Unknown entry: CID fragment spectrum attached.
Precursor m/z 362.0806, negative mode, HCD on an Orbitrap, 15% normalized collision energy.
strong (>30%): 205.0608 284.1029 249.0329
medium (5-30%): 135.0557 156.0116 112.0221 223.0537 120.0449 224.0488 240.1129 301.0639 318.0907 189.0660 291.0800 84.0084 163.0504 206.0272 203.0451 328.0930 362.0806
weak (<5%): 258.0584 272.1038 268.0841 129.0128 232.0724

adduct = [M-H]-
neutral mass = 363.0889
precursor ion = C16H16N3O5S-
fragments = 284.1029 C15H14N3O3-; 249.0329 C11H9N2O3S-; 223.0537 C10H11N2O2S-; 205.0608 C10H9N2O3-; 156.0116 C6H6NO2S-; 135.0557 C7H7N2O-; 120.0449 C7H6NO-; 112.0221 C5H6NS-
formula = C16H17N3O5S
rdbe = 10
class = Organoheterocyclic compounds > Lactams > Beta lactams
groups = carboxylic acid; amide; lactam; phenol; primary amine; thioether; benzene ring
smiles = CC1=C(C(=O)O)N2C(=O)C(NC(=O)C(N)c3ccc(O)cc3)C2SC1
name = cefadroxil
